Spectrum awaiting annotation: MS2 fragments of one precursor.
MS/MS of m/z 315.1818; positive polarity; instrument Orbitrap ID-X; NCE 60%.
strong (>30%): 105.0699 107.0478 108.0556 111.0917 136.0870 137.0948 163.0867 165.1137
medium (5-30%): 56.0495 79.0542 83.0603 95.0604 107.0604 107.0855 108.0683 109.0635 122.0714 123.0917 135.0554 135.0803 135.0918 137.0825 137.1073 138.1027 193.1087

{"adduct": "[M+H]+", "neutral_mass": "314.1743", "formula": "C17H22N4O2", "rdbe": "9", "groups": "amide; benzene ring; pyrazole", "smiles": "CCn1cc(C=NNC(=O)COc2cccc(C)c2C)c(C)n1"}
